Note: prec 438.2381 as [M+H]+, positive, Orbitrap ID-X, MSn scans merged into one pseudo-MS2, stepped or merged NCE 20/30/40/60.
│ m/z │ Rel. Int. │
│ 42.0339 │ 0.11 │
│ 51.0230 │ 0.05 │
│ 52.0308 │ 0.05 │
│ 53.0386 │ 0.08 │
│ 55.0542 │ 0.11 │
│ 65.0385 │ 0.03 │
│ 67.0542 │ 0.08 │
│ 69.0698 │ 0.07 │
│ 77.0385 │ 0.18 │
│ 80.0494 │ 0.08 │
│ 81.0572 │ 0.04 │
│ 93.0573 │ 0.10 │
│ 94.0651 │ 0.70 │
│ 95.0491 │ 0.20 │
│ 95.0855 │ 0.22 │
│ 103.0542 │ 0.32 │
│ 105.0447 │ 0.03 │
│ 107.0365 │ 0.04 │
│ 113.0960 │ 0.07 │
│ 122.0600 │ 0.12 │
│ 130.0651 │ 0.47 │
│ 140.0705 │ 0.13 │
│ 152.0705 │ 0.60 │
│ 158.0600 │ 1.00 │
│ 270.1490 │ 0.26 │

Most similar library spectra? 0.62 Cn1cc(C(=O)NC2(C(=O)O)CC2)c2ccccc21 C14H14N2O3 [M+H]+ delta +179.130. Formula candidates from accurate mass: C25H31N3O4 (-1.4 ppm), C17H33ClFN7O3 (-2.1 ppm), C22H32FN3O5 (-4.1 ppm), C14H34ClF2N7O4 (-4.7 ppm); 45 CHNOPSFCl formulas within 5 ppm. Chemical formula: C25H31N3O4. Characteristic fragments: 130.0651 = indolylmethyl (quinolinium); 77.0385 = phenyl. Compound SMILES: C1COCCC1C(C)n1c(C)c(C(=O)NCc2c(OC)cc(C)[nH]c2=O)c2ccccc21.
